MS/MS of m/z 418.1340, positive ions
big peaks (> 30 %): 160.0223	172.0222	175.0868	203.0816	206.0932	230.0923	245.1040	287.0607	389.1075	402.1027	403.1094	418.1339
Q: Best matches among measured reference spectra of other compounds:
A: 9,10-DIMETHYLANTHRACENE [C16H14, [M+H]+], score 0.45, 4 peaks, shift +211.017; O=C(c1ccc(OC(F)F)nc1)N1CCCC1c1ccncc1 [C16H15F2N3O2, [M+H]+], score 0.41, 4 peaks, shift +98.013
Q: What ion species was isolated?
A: [M+H]+
Q: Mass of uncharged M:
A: 417.1259
Q: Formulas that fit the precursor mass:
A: C22H16F5N3 (+0.7 ppm), C22H19N5O2S (+1.9 ppm), C13H25ClF5N3O2S (-2.1 ppm), C16H23F4NO5S (+8.2 ppm); 177 CHNOPSFCl formulas within 10 ppm
Q: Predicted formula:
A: C22H19N5O2S
Q: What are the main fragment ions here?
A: 403.1094 C21H17N5O2S+; 402.1027 C21H16N5O2S+; 389.1075 C21H17N4O2S+; 206.0932 C10H12N3O2+; 203.0816 C11H11N2O2+; 175.0868 C10H11N2O+; 172.0222 C10H6NS+
Q: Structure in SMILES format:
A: Cc1noc2nc(C(C)C)cc(C(=O)Nc3ncc(Cc4ccc(C#N)cc4)s3)c12
Q: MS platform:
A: Bruker timsTOF Pro 2
Q: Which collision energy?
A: 40 eV
Q: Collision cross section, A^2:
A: 213.5
